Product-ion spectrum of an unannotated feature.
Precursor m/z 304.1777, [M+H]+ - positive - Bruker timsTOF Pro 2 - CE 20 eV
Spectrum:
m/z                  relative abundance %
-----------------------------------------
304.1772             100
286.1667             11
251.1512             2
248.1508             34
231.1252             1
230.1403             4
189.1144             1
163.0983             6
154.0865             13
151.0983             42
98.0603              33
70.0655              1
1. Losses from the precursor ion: H2O (water) to 286.1667
2. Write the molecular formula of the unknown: C15H21N5O2
3. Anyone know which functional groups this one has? amide; nitrile; pyrrolidine; pyrazole
4. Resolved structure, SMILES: C1CC(C(=O)Nc2cc(C)n(CCC#N)n2)CN1C(=O)CC
